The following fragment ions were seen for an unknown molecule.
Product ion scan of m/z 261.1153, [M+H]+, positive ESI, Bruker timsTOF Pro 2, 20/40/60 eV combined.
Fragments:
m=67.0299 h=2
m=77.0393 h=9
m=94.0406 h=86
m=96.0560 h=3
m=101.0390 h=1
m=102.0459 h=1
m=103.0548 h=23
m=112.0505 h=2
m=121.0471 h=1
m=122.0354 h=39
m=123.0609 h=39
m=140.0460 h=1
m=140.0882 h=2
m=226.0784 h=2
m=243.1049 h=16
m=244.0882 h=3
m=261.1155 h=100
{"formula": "C13H13FN4O", "groups": "amide, aniline nitrogen, benzene ring, aryl fluoride", "smiles": "Nc1nccnc1C(=O)NCCc1cccc(F)c1", "name": "3-amino-N-[2-(3-fluorophenyl)ethyl]pyrazine-2-carboxamide"}
